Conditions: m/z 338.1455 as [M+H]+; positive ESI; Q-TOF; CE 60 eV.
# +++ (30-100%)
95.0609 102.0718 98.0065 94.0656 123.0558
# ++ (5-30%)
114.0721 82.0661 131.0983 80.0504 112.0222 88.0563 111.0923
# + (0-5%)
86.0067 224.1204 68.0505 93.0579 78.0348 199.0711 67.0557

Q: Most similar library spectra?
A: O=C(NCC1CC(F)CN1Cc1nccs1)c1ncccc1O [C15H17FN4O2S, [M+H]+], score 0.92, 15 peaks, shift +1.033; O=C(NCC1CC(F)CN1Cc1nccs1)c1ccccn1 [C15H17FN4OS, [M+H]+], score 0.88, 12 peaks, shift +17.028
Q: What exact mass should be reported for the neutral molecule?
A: 337.1373
Q: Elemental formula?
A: C15H20FN5OS
Q: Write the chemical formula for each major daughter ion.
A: 102.0718 C5H9FN+, 95.0609 C5H7N2+, 94.0656 C6H8N+
Q: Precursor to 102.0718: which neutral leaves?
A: C10H12N4OS
Q: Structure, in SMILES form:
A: Cc1cc(CC(=O)NCC2CC(F)CN2Cc2nccs2)n[nH]1
Q: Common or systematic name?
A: N-{[(2S,4S)-4-fluoro-1-[(1,3-thiazol-2-yl)methyl]pyrrolidin-2-yl]methyl}-2-(5-methyl-1H-pyrazol-3-yl)acetamide
